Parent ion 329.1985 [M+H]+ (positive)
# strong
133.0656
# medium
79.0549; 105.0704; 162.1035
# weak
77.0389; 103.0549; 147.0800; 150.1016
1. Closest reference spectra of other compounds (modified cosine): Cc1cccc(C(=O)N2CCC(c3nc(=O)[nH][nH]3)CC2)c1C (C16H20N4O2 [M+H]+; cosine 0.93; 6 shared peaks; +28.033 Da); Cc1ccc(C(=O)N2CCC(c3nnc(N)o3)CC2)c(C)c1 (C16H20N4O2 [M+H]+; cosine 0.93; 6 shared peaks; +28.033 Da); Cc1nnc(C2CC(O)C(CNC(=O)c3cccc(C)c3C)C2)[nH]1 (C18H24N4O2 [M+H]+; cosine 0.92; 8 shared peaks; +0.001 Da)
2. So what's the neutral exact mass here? 328.1899
3. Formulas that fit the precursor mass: C9H26FN8O2P (+3.6 ppm), C18H24N4O2 (+4.0 ppm), C14H29FO7 (+4.5 ppm), C15H25F5N2 (-7.8 ppm), C17H28O6 (+8.0 ppm); 27 CHNOPSFCl formulas within 10 ppm
4. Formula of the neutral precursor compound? C18H24N4O2
5. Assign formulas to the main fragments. 162.1035 C9H12N3+; 150.1016 C8H12N3+; 133.0656 C9H9O+; 105.0704 C8H9+; 103.0549 C8H7+; 79.0549 C6H7+
6. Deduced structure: CCc1ccc(C(=O)NCC2CC(c3nnc(C)[nH]3)CC2O)cc1
7. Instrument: Bruker timsTOF Pro 2
8. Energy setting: 40 eV
9. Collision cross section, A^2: 185.0
